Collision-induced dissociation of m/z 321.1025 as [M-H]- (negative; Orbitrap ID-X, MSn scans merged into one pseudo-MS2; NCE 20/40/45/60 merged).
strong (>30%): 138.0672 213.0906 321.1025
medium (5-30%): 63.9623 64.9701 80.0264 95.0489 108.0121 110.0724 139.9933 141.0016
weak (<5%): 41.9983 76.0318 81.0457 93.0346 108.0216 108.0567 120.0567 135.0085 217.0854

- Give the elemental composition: C14H18N4O3S
- Proposed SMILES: Cc1cc(NC(=O)c2ccc(S(=O)(=O)N(C)C)cc2)n(C)n1
